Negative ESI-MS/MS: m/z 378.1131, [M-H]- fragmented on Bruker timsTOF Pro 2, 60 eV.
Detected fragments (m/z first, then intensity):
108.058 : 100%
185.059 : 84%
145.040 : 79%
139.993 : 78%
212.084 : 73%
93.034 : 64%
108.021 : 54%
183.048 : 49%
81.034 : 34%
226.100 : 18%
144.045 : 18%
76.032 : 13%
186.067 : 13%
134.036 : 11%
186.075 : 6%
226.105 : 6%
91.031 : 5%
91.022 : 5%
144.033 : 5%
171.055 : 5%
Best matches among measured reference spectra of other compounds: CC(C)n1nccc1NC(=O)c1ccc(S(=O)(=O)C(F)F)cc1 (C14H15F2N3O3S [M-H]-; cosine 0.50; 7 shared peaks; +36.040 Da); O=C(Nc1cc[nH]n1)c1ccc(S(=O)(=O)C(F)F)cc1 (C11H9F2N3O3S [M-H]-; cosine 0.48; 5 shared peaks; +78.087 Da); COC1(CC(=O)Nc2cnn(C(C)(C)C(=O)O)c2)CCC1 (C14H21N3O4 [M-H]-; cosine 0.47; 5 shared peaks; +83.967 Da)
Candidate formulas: C17H21N3O5S (+0.5 ppm), C19H18N5O2P (+1.5 ppm), C15H23FNO7P (+2.0 ppm), C9H17F4N7O5 (-6.2 ppm), C11H19FN7O5P (+9.1 ppm); 122 CHNOPSFCl formulas within 10 ppm
MolecularFormula: C17H21N3O5S
Main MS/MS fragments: 226.100 C13H12N3O-, 212.084 C12H10N3O-, 186.067 C10H8N3O-, 183.048 C9H11O2S-, 134.036 C6H4N3O-, 108.058 C5H6N3-, 108.021 C4H2N3O-, 76.032 C6H4-
Translate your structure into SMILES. CC(C)S(=O)(=O)c1ccc(C(=O)Nc2ccn(C(C)(C)C(=O)O)n2)cc1
